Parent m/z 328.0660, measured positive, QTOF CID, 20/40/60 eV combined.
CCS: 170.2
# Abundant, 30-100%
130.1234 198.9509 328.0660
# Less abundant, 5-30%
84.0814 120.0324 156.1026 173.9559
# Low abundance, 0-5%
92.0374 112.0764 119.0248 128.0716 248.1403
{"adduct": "[M+H]+", "formula": "C13H18BrN3O2", "smiles": "CCOCC1CCN(C(=O)Nc2ccncc2Br)C1"}
